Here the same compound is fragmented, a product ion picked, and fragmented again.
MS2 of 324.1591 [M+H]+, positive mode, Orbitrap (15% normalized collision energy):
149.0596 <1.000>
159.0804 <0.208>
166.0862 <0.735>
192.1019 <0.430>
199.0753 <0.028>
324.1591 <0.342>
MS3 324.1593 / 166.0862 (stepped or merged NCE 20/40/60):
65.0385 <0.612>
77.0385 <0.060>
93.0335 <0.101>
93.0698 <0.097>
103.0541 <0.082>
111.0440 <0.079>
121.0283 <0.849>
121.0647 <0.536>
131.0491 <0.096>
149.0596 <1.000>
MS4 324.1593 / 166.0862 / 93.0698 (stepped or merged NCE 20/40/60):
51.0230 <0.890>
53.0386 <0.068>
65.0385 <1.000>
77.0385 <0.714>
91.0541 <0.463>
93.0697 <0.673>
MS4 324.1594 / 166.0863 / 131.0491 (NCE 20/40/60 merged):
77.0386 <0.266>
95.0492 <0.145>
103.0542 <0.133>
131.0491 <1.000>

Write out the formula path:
C20H22NO3+, minus C11H10O gives C9H12NO2+, minus C2H3NO2 gives C7H9+
C20H22NO3+, minus C11H10O gives C9H12NO2+, minus H5NO gives C9H7O+
{"formula": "C20H21NO3", "smiles": "c1cccc2oc(CC(C)NC(=O)c3ccccc3OCC)cc12"}
